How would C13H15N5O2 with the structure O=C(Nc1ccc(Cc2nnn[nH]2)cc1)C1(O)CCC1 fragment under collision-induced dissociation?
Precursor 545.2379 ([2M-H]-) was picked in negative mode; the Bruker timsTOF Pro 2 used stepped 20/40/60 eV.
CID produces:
97.029 <3>, 118.066 <2>, 174.078 <16>, 272.116 <100>
CCS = 219.9
